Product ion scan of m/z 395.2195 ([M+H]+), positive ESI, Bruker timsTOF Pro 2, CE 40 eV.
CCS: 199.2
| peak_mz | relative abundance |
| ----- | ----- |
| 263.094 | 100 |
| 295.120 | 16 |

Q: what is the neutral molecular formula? C21H26N6O2. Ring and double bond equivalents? 12. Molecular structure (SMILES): COc1ccc(CN2CCN(C)CC2)cc1NC(=O)c1ccnc2c1ncn2C.
